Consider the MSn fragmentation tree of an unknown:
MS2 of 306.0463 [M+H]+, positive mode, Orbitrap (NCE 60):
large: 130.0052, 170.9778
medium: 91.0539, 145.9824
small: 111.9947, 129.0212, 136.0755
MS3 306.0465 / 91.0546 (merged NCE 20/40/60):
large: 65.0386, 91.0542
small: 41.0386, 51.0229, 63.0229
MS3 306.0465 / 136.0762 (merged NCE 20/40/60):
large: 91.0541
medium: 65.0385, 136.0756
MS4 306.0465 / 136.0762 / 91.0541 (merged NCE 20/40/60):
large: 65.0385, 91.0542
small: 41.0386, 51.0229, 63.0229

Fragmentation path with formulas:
C14H13ClN3OS+, minus C7H6ClN3OS gives C7H7+
C14H13ClN3OS+, minus C6H3ClN2S gives C8H10NO+, minus CH3NO gives C7H7+
- Composition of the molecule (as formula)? C14H12ClN3OS
- Name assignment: N-(5-chloro-2-pyridinyl)-N'-(phenylacetyl)thiourea
- SMILES: O=C(Cc1ccccc1)NC(=S)Nc1ccc(Cl)cn1
